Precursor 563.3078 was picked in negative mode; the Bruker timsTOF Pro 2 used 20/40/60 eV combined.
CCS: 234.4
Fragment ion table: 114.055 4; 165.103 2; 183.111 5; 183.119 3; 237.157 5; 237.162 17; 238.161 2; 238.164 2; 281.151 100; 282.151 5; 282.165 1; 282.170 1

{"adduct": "[2M-H]-", "formula": "C14H22N2O4", "smiles": "CC(C)C(C(=O)N1CCC(C(=O)O)C1)N1CCCC1=O", "name": "1-[3-methyl-2-(2-oxopyrrolidin-1-yl)butanoyl]pyrrolidine-3-carboxylic acid"}
